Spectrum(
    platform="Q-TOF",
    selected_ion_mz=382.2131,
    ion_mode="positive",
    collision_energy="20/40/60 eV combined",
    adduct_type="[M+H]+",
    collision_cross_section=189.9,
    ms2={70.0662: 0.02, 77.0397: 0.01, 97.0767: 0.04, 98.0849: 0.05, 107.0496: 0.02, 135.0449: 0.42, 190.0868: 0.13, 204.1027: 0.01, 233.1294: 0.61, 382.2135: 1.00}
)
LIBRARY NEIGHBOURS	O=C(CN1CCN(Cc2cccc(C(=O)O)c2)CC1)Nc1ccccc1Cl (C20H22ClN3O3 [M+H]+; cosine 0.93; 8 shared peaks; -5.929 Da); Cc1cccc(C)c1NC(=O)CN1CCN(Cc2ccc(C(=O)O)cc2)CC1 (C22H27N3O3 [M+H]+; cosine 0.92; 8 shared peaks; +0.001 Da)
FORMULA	C22H27N3O3
PRECURSOR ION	C22H28N3O3+
FRAGMENTS	233.1294 C13H17N2O2+, 190.0868 C11H12NO2+, 135.0449 C8H7O2+, 98.0849 C5H10N2+, 97.0767 C5H9N2+
RDBE	11
GROUPS	carboxylic acid, amide, tertiary amine, benzene ring, piperazine
SMILES	c1cc(C)c(NC(=O)CN2CCN(Cc3cccc(C(=O)O)c3)CC2)c(C)c1
NAME	3-[(4-{[(2,6-dimethylphenyl)carbamoyl]methyl}piperazin-1-yl)methyl]benzoic acid
